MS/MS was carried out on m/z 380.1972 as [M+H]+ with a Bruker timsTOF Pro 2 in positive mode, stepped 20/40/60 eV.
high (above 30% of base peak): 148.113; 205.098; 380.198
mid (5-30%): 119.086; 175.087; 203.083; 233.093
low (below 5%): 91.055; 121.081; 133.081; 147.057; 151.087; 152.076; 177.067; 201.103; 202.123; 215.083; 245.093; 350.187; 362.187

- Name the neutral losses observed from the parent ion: H2O (water) to 362.187
- Give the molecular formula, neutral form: C22H25N3O3
- Structure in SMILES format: Cc1cc(C)c(N2CC(C(=O)Nc3cnc4c(c3)COCC4)CC2=O)c(C)c1
